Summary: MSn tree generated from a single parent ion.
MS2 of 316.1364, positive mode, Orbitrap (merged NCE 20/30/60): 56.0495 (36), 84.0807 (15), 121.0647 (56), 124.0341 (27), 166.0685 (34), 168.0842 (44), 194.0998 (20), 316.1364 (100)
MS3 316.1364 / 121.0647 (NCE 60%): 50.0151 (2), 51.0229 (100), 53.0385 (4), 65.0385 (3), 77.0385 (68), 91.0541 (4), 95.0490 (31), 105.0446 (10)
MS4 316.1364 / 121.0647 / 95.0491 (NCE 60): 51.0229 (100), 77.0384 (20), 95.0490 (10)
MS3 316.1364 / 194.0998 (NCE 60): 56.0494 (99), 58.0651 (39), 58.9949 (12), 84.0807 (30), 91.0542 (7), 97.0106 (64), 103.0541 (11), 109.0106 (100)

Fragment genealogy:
C18H22NO2S+, minus C10H13NOS gives C8H9O+, minus C2H2 gives C6H7O+
C18H22NO2S+, minus C7H6O2 gives C11H16NS+
Adduct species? [M+H]+
What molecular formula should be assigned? C18H21NO2S
Predicted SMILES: CC(Oc1ccccc1)C(=O)N1CCC(c2ccsc2)CC1
